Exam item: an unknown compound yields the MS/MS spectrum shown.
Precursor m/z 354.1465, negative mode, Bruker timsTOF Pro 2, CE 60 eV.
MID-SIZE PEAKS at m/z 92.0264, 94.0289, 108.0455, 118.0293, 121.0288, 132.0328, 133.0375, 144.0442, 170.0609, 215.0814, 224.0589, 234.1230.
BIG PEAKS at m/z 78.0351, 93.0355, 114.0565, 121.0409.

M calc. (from [M-H]-): 354.1465 + 1.0073 = 355.1538 Da
Mass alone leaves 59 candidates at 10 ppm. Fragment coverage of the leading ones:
C19H21N3O4 +1.6 ppm, 100%
C16H22FN3O5 -1.6 ppm, 100%
C17H18FN7O -5.4 ppm, 98%
Equal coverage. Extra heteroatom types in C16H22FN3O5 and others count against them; C19H21N3O4 stands (+1.6 ppm, RDBE 11).
Product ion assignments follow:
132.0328 C7H4N2O-, loss of C12H16NO3
121.0409 C6H5N2O-, loss of C13H15NO3
121.0288 C7H5O2-, loss of C12H15N3O2
118.0293 C7H4NO-, loss of C12H16N2O3
108.0455 C6H6NO-, loss of C13H14N2O3
93.0355 C6H5O-, loss of C13H15N3O3
78.0351 C5H4N-, loss of C14H16N2O4
Give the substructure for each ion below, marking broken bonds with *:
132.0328 *C(=O)NCc1cccnc1*
121.0409 *NCc1cccnc1O*
121.0288 *C(=O)c1ccccc1O
108.0455 *c1cccnc1OC
Formula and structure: C19H21N3O4; COc1ncccc1CNC(=O)C1CCCN1C(=O)c1ccccc1O
